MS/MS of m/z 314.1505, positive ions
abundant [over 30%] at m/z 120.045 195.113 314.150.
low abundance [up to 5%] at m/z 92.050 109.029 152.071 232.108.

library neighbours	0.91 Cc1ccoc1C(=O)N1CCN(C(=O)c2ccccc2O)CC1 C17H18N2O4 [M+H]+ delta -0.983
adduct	[M+H]+
formula	C17H19N3O3
precursor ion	C17H20N3O3+
fragments	195.113 C10H15N2O2+, 120.045 C7H6NO+, 92.050 C6H6N+
smiles	c1(CC(=O)N2CCN(C(=O)c3ccc(C)o3)CC2)ccccn1
instrument	Bruker timsTOF Pro 2
collision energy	20 eV
ccs	164.6
